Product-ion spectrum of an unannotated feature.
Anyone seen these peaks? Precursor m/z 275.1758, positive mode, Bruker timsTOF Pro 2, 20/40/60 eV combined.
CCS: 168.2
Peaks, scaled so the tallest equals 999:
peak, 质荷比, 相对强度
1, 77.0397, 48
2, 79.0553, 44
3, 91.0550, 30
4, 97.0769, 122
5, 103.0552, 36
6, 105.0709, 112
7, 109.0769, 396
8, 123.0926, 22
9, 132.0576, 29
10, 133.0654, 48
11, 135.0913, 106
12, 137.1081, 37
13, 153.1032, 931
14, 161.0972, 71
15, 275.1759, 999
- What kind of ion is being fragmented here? [M+H]+
- From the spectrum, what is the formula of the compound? C16H22N2O2
- Give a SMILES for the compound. Cc1cc(C)nn1CC(O)COc1cccc(CC)c1
